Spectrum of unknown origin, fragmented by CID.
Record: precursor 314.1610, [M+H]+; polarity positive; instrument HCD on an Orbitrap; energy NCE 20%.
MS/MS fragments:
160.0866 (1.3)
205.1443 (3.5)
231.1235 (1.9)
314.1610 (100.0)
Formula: C16H19N5O2
Structure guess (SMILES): Cc1ccc(N2CC3CN(C(=O)c4cc(C)on4)CC3C2)nn1
